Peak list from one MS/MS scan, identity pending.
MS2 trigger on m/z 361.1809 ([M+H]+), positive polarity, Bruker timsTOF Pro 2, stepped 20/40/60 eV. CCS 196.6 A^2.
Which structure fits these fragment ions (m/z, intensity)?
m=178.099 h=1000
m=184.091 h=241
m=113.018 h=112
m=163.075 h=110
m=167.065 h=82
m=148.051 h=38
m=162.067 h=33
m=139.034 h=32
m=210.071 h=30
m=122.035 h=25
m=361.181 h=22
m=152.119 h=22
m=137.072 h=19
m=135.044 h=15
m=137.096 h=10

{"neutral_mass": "360.1732", "precursor_ion": "C17H25N6OS+", "fragments": "184.091 C8H14N3S+, 178.099 C9H12N3O+, 167.065 C8H11N2S+, 162.067 C8H8N3O+, 148.051 C7H6N3O+, 139.034 C6H7N2S+, 113.018 C4H5N2S+", "formula": "C17H24N6OS", "rdbe": "9", "groups": "aniline nitrogen; urea; piperidine; thiazole; pyrimidine", "smiles": "CC(C)(C)c1ncc(NC(=O)NC2CCN(c3nccs3)CC2)cn1"}
